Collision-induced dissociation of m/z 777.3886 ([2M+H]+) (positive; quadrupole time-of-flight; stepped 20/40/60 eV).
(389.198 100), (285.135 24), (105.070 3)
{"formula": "C23H24N4O2", "smiles": "CC(c1ccccc1)N1CC(C(=O)Nc2cccc(-c3nccn3C)c2)CC1=O"}
